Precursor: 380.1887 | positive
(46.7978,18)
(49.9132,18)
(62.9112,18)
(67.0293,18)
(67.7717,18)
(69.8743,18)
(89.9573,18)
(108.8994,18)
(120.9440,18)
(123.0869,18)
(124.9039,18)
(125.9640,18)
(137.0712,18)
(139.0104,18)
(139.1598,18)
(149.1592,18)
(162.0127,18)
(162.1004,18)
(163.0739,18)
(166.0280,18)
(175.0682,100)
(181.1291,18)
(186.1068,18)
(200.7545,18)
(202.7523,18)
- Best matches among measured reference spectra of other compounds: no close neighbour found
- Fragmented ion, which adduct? [M+H]+
- Identify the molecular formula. C21H22FN5O
- Major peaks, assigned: 175.0682 C10H8FN2+, 163.0739 C8H9N3O+, 137.0712 C7H9N2O+, 67.0293 C3H3N2+
- Which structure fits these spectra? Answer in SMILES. O=C(c1ccccn1)N1CCCN(Cc2ccn(-c3cccc(F)c3)n2)CC1
- Instrument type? Bruker timsTOF Pro 2
- Collision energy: 60 eV
- Collision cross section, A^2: 269.5
